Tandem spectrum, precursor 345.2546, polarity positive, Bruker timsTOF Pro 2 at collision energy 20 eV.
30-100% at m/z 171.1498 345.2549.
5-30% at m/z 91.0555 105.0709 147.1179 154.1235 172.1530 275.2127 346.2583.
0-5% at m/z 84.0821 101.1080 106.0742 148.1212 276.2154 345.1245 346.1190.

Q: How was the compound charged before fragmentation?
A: [M+H]+
Q: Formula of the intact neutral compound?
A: C21H32N2O2
Q: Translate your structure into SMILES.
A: CCC(C)C(C(=O)NC1CCN(C(=O)C(C)C)CC1)c1ccccc1
Q: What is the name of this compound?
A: 3-methyl-N-[1-(2-methylpropanoyl)piperidin-4-yl]-2-phenylpentanamide
